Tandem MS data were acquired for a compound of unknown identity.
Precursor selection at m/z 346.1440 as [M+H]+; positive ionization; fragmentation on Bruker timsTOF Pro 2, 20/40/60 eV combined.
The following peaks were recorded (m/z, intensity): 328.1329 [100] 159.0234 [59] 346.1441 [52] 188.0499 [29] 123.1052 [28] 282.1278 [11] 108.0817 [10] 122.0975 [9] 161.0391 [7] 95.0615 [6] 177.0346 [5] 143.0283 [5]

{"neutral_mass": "345.1358", "precursor_ion": "C14H24N3O5S+", "fragments": "328.1329 C14H22N3O4S+; 282.1278 C13H20N3O2S+; 123.1052 C8H13N+; 122.0975 C8H12N+; 95.0615 C5H7N2+", "neutral_losses": "H2O (water) to 328.1329", "formula": "C14H23N3O5S", "rdbe": "5", "groups": "carboxylic acid, alcohol, sulfonamide, piperidine, imidazole", "smiles": "Cc1nc(S(=O)(=O)N2CCC(O)(C(C)(C)C(=O)O)CC2)cn1C", "name": "2-{1-[(1,2-dimethyl-1H-imidazol-4-yl)sulfonyl]-4-hydroxypiperidin-4-yl}-2-methylpropanoic acid"}
